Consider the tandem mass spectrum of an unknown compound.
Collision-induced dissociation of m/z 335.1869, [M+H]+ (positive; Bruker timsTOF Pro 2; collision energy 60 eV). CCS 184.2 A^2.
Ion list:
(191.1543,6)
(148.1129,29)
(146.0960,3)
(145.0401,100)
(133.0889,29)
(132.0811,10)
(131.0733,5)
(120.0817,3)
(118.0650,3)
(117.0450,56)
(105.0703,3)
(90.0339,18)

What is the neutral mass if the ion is [M+H]+? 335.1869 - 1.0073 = 334.1796 Da.
Formula: C20H22N4O, +0.8 ppm, RDBE 12 (one of 33 candidates at 10 ppm).
Peak-by-peak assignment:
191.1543 C12H19N2+, loss of C8H4N2O
148.1129 C10H14N+, loss of C10H9N3O
145.0401 C8H5N2O+, loss of C12H18N2
133.0889 C9H11N+, loss of C11H12N3O
132.0811 C9H10N+, loss of C11H13N3O
131.0733 C9H9N+, loss of C11H14N3O
117.0450 C7H5N2+, loss of C13H18N2O
The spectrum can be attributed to 1-(2,3-dimethylphenyl)-4-{1H-pyrrolo[2,3-b]pyridine-3-carbonyl}piperazine, C20H22N4O, Cc1cccc(N2CCN(C(=O)c3c[nH]c4ncccc34)CC2)c1C.
